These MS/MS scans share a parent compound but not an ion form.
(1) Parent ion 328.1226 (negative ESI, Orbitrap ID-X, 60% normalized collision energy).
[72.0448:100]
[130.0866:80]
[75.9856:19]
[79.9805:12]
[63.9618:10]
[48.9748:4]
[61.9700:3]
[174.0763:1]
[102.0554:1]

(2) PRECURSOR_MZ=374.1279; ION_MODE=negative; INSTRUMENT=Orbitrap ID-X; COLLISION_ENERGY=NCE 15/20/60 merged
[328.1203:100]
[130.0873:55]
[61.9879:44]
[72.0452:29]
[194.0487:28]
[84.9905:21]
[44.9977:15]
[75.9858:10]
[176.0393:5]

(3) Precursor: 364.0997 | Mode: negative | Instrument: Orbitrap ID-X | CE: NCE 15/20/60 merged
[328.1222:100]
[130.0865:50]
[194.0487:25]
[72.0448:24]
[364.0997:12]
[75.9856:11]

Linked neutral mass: 329.1299 from 328.1226 as [M-H]-, 329.1297 from 374.1279 as [M+HCOO]-, 329.1303 from 364.0997 as [M+Cl]-
- Write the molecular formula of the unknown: C15H23NO5S
- Which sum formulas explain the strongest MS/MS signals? from the [M+HCOO]- precursor, 194.0487 C6H12NO4S-, 176.0393 C6H10NO3S-, 130.0873 C6H12NO2-, 75.9858 CH2NOS-, 72.0452 C3H6NO-
- Structure, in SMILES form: COc1ccc(CCS(=O)(=O)NCC2(O)CCOCC2)cc1
